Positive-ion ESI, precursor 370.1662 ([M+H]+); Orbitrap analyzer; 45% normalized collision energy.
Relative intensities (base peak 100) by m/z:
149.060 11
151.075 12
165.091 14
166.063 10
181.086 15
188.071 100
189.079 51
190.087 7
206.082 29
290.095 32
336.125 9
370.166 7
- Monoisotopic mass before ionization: 369.1576
- What's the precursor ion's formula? C21H24NO5+
- For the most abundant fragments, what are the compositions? 336.125 C20H18NO4+; 290.095 C19H14O3+
- Looking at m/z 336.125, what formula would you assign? C20H18NO4+
- what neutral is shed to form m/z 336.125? CH6O
- Candidate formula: C21H23NO5
- Sum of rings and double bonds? 11
- Chemical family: Alkaloids and derivatives > Protopine alkaloids
- Key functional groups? ketone, methoxy, tertiary amine, benzene ring
- Assigned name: Allocryptopine
- Top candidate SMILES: COc1ccc2c(c1OC)CN(C)CCc1cc3c(cc1C(=O)C2)OCO3
- Most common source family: Papaveraceae
